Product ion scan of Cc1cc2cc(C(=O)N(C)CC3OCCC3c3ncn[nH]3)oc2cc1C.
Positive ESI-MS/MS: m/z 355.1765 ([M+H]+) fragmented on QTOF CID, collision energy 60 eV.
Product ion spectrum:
INTENSE at m/z 173.061 [C11H9O2+]; 117.071 [C9H9+]; 115.055 [C9H7+].
MODERATE at m/z 91.055; 122.072 [C6H8N3+]; 152.083 [C7H10N3O+]; 110.072 [C5H8N3+]; 108.056 [C5H6N3+]; 124.088 [C6H10N3+].
FAINT at m/z 95.061 [C5H7N2+]; 82.041 [C3H4N3+]; 107.048.
Collision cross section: 190.8
